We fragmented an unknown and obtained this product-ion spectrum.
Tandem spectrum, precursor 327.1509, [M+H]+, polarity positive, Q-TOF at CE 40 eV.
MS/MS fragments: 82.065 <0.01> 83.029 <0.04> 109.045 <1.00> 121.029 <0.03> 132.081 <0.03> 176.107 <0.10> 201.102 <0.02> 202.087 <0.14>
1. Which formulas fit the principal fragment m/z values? 202.087 C12H12NO2+; 176.107 C11H14NO+; 132.081 C9H10N+; 109.045 C7H6F+
2. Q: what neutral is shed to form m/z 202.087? C7H8FN
3. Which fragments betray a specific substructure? 109.045 = fluorobenzyl
4. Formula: C19H19FN2O2
5. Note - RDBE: 11
6. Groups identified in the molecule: amide, lactam, benzene ring, aryl fluoride
7. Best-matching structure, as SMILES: O=C(NCc1ccccc1F)c1ccc(N2CCCCC2=O)cc1
